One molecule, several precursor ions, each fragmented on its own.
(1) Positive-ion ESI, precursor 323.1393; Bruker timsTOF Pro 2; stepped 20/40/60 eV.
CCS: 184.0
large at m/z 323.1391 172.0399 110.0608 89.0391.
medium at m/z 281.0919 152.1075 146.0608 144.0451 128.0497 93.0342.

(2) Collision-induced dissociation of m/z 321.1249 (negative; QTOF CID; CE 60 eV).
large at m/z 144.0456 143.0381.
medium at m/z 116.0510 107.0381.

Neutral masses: 322.1320 from 323.1393 as [M+H]+, 322.1322 from 321.1249 as [M-H]-.
1. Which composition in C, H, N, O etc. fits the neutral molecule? C19H18N2O3
2. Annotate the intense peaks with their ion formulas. from the [M-H]- precursor, 144.0456 C9H6NO-; 143.0381 C9H5NO-; 116.0510 C8H6N-; 107.0381 C6H5NO-
3. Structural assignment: CCCOc1ccc(NC(=O)c2c[nH]c(=O)c3ccccc23)cc1
4. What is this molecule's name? 1-oxo-N-(4-propoxyphenyl)-1,2-dihydroisoquinoline-4-carboxamide
